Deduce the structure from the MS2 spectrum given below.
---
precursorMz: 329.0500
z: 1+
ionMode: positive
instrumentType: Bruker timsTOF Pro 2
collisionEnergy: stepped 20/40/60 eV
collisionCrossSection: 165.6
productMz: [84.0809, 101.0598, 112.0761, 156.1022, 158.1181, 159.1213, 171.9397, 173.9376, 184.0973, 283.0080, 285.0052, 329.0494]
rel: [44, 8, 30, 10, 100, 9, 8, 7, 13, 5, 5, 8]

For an [M+H]+ ion, the uncharged species has mass 329.0500 - 1.0073 = 328.0427 Da.
Allowing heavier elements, C13H17BrN2O3 fits at +1.4 ppm (RDBE 6).
Explaining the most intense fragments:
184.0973 C9H14NO3+, loss of C4H4BrN
158.1181 C8H16NO2+, loss of C5H2BrNO
156.1022 C8H14NO2+, loss of C5H4BrNO
112.0761 C6H10NO+, loss of C7H8BrNO2
84.0809 C5H10N+, loss of C8H8BrNO3; tetrahydropyridinium (piperidine type)
Assign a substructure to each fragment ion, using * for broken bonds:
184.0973 *C(=O)N1CCCC(C(=O)OCC)C1
158.1181 *N1CCCC(C(=O)OCC)C1
156.1022 *N1CCCC(C(=O)OCC)C1
84.0809 *C1CCCN(*)C1
Annotation: CCOC(=O)C1CCCN(C(=O)c2cc(Br)c[nH]2)C1, C13H17BrN2O3
